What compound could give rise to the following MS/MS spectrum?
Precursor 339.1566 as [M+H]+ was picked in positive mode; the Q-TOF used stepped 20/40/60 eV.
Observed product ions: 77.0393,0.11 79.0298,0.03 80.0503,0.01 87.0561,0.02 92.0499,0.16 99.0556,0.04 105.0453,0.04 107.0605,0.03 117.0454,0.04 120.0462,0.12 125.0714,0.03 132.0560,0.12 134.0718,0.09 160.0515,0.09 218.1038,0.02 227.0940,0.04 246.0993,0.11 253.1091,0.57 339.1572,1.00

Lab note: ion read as [M+H]+, so M = 339.1566 - 1.0073 = 338.1493 Da.
With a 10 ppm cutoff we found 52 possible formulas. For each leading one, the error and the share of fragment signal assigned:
C17H18N6O2 +0.6 ppm, 100%
C17H26N2OS2 +2.0 ppm, 88%
C12H21F3N6S -2.1 ppm, 90%
C12H18F4N6O +4.4 ppm, 83%
C16H22N2O6 +4.5 ppm, 93%
With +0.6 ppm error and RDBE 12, C17H18N6O2 fits the fragments better than the alternatives.
Annotated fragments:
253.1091 C14H13N4O+, loss of C3H6N2O
246.0993 C11H12N5O2+, loss of C6H7N
134.0718 C7H8N3+, loss of C10H11N3O2
132.0560 C7H6N3+, loss of C10H13N3O2
120.0462 C7H6NO+, loss of C10H13N5O
92.0499 C6H6N+, loss of C11H13N5O2
77.0393 C6H5+, loss of C11H14N6O2; phenyl
Spectrum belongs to 6-[3-(2-oxoimidazolidin-1-yl)azetidin-1-yl]-N-phenylpyridazine-3-carboxamide (C17H18N6O2); structure given as O=C(Nc1ccccc1)c1ccc(N2CC(N3CCNC3=O)C2)nn1.
